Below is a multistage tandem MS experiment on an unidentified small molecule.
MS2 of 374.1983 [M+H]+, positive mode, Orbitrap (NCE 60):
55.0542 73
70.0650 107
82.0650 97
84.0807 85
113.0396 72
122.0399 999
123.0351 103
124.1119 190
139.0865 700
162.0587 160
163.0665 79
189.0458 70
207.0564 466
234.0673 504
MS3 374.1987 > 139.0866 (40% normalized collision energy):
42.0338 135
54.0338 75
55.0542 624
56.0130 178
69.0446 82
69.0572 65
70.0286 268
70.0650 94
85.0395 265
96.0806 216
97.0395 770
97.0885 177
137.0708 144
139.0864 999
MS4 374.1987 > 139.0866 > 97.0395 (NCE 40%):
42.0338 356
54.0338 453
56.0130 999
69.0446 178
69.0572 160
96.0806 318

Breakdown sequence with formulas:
C19H25FN5O2+ -(C12H14FN3O)-> C7H11N2O+ -(C3H6)-> C4H5N2O+
Formula: C19H24FN5O2
Smiles: NC(=O)C1CC(C(=O)N2CCC(N3CCCC3)C2)=NN1c1ccc(F)cc1
